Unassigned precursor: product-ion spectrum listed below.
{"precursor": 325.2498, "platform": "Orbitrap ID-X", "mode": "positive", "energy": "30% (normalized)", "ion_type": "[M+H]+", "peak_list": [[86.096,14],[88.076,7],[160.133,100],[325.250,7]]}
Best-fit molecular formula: C18H32N2O3
Q: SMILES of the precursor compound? C(OC)C1CN(C(=O)NCC2(C3CCC3)CCC2)CC(C)(C)O1
